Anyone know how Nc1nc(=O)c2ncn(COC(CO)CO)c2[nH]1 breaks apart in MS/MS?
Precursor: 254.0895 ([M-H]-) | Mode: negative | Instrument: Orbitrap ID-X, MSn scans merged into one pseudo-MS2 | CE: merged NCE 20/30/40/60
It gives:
66.009 : 54%
92.025 : 14%
108.020 : 29%
119.036 : 15% <C5H3N4->
133.015 : 100% <C5HN4O->
150.041 : 60% <C5H4N5O->
162.041 : 17% <C6H4N5O->
254.088 : 73% <C9H12N5O4->
